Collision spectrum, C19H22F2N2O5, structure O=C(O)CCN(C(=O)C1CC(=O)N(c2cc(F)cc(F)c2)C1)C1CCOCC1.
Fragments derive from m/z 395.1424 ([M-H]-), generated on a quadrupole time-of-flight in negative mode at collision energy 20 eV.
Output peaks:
172.098 0.302 [C8H14NO3-]; 182.082 1.000 [C9H12NO3-]; 222.038 0.031 [C11H6F2NO2-]; 236.093 0.051 [C12H14NO4-];
250.069 0.064 [C13H10F2NO2-]; 323.121 0.226 [C16H17F2N2O3-]; 324.117 0.034; 395.143 0.816 [C19H21F2N2O5-]
Collision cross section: 203.3
